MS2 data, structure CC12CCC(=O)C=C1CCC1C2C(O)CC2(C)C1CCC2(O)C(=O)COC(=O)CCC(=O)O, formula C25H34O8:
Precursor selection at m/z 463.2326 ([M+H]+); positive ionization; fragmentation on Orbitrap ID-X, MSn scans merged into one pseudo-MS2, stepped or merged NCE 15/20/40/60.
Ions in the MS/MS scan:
mz <- c(55.0176, 73.0280, 101.0230, 121.0646, 267.1746, 309.1857, 327.1966, 345.2076)
intensity <- c(43, 52, 99, 72, 55, 100, 88, 46)
label <- c("C3H3O+", "C3H5O2+", "C4H5O3+", "C8H9O+", "C19H23O+", "C21H25O2+", "C21H27O3+", NA)
